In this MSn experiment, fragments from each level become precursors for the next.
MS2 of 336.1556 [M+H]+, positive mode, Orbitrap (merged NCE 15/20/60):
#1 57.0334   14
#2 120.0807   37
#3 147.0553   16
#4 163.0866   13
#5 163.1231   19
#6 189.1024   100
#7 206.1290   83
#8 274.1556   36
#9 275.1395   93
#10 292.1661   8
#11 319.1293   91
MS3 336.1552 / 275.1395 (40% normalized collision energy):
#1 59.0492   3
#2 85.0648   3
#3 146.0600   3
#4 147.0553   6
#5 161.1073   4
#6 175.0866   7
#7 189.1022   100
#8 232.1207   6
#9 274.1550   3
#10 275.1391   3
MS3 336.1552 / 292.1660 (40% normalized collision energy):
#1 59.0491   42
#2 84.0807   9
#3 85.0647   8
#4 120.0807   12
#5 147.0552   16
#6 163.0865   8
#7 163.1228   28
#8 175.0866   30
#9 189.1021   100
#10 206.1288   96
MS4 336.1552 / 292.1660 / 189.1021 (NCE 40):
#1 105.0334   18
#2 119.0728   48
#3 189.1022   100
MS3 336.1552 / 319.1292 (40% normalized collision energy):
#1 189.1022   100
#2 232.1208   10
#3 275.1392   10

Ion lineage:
C16H22N3O5+, minus CH3NO2 gives C15H19N2O3+
C16H22N3O5+, minus CO2 gives C15H22N3O3+, minus C4H9NO2 gives C11H13N2O+
C16H22N3O5+, minus H3N gives C16H19N2O5+
Formula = C16H21N3O5
Smiles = COC(C)(C(=O)O)C(=O)N1CCN(c2ccc(C(N)=O)cc2)CC1
